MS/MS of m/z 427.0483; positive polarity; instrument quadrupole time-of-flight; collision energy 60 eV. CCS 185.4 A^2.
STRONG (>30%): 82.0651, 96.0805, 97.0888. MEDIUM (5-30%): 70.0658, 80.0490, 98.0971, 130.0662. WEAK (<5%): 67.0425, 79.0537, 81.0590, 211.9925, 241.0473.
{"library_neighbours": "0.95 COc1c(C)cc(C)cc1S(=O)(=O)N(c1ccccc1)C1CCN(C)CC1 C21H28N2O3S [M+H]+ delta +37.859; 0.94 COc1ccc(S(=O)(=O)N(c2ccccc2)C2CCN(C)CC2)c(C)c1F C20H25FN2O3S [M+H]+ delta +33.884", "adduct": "[M+H]+", "formula": "C18H20BrFN2O2S", "precursor_ion": "C18H21BrFN2O2S+", "fragments": "98.0971 C6H12N+, 97.0888 C6H11N+, 96.0805 C6H10N+, 82.0651 C5H8N+, 80.0490 C5H6N+, 79.0537 C6H7+, 70.0658 C4H8N+", "smiles": "CN1CCC(N(c2ccc(Br)cc2)S(=O)(=O)c2cccc(F)c2)CC1"}
